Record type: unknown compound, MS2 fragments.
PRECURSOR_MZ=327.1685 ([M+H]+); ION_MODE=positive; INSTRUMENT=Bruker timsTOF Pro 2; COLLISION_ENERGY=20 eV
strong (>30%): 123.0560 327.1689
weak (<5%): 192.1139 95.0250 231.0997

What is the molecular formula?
C15H18N8O
Canonical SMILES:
CCn1cc(C(=O)N2CCN(c3cncc4ncnn34)CC2)cn1
